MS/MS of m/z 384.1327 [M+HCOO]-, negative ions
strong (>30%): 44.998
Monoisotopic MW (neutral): 339.1350
Formula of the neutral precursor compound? C16H22ClN3O3
Molecular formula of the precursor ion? C17H23ClN3O5-
IHD? 7
Functional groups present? amide; urea; benzene ring; aryl chloride
Write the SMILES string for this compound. C1CN(C(N)=O)CCN(C(=O)C(C)Oc2ccc(Cl)cc2C)C1
MS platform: Orbitrap ID-X
Collision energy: NCE 15/20/60 merged
